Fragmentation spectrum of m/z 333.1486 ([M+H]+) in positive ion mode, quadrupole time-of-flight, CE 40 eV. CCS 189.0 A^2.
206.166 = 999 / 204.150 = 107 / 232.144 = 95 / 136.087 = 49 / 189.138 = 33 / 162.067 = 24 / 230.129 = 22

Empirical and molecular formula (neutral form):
C17H21ClN4O
SMILES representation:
CC1CCN(c2ccc(CNC(=O)c3cc(Cl)c[nH]3)cn2)CC1
Known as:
4-chloro-N-{[6-(4-methylpiperidin-1-yl)pyridin-3-yl]methyl}-1H-pyrrole-2-carboxamide
